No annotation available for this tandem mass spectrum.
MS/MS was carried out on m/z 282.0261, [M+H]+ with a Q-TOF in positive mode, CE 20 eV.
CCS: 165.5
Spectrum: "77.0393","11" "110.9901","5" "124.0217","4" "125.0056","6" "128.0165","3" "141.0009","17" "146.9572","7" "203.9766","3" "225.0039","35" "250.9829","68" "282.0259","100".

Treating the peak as [M+H]+ leaves a neutral of 282.0261 - 1.0073 = 281.0188 Da.
Accurate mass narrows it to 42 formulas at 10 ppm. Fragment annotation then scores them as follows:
C10H5F2N5OS +1.9 ppm, 83%
C12H11NO3S2 +2.8 ppm, 92%
C8H7F3N3O3P +4.0 ppm, 84%
C7H12ClN5OS2 +5.8 ppm, 92%
Parsimony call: C12H11NO3S2 (+2.8 ppm, RDBE 8) beats C7H12ClN5OS2, which covers the fragments equally but needs more heteroatom kinds.
Given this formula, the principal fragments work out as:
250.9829 C11H7O3S2+, loss of methylamine (CH5N)
225.0039 C10H9O2S2+, loss of C2H3NO
146.9572 C4H3O2S2+, loss of C8H9NO
141.0009 C6H5O2S+, loss of C6H7NOS
125.0056 C6H5OS+, loss of C6H7NO2S
110.9901 C5H3OS+, loss of C7H9NO2S
77.0393 C6H5+, loss of C6H7NO3S2; phenyl
Substructure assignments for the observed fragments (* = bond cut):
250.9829 *C(=O)c1ccc(S(=O)(=O)c2ccccc2)s1
225.0039 *c1ccc(S(=O)(=O)c2ccccc2)s1
146.9572 *c1ccc(S(*)(=O)=O)s1
141.0009 *S(=O)(=O)c1ccccc1
Formula C12H11NO3S2 - structure CNC(=O)c1ccc(S(=O)(=O)c2ccccc2)s1.
